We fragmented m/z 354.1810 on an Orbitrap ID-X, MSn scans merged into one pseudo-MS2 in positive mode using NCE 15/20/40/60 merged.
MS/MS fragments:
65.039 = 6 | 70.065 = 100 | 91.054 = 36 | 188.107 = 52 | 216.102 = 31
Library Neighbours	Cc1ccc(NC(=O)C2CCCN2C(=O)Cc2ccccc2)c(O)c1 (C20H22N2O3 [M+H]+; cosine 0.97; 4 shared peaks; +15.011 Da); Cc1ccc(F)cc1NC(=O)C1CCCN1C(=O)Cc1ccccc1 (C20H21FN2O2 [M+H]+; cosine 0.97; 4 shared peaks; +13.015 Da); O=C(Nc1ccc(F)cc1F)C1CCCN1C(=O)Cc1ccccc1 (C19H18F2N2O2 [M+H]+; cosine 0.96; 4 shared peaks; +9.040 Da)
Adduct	[M+H]+
Candidate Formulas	C20H23N3O3 (-0.6 ppm), C13H29ClN5O2P (-2.9 ppm), C15H23F4N3O2 (+3.1 ppm), C15H26F3N3OS (-3.2 ppm), C17H24FN3O4 (-3.9 ppm); 21 CHNOPSFCl formulas within 5 ppm
Formula	C20H23N3O3
Rdbe	11
Groups	amide; methoxy; benzene ring; pyridine; pyrrolidine
Smiles	COc1ccc(N(C)C(=O)C2CCCN2C(=O)Cc2ccccc2)cn1
